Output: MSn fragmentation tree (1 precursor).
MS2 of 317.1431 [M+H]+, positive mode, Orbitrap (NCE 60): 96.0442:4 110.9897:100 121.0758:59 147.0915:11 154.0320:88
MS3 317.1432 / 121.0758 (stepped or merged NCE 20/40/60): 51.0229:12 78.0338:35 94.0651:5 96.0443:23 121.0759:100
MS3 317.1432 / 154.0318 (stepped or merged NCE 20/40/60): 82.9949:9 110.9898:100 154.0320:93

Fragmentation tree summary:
C16H21N4OS+, minus C9H12N2OS gives C7H9N2+
C16H21N4OS+, minus C9H13N3 gives C7H8NOS+
Formula	C16H20N4OS
Smiles	O=C(NCCN1CCN(c2ccccn2)CC1)c1cccs1
